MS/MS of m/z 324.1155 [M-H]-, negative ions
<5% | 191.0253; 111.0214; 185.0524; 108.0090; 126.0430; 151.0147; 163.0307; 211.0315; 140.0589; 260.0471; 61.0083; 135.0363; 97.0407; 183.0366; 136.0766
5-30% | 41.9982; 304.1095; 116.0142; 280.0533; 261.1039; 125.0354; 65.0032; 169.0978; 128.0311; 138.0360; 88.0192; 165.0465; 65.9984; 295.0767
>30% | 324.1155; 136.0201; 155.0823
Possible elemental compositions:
C9H18F2N7O2P (0.0 ppm), C12H21ClF5NO (-1.3 ppm), C20H20ClNO (-1.7 ppm), C10H20FN5O4S (+2.4 ppm), C15H17F2N3O3 (-3.1 ppm); 23 CHNOPSFCl formulas within 5 ppm
What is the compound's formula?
C15H17F2N3O3
Top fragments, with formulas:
304.1095 C15H15FN3O3-, 261.1039 C14H14FN2O2-, 155.0823 C7H11N2O2-, 136.0201 C7H3FNO-, 125.0354 C5H5N2O2-, 116.0142 C7H2NO-, 65.0032 C4HO-, 41.9982 CNO-
Which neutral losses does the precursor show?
FH (hydrogen fluoride) to 304.1095
Structural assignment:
CCC1(CC)NC(=O)N(CC(=O)Nc2ccc(F)cc2F)C1=O
Instrument:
Orbitrap ID-X, MSn scans merged into one pseudo-MS2
Collision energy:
merged NCE 20/30/40/45/60
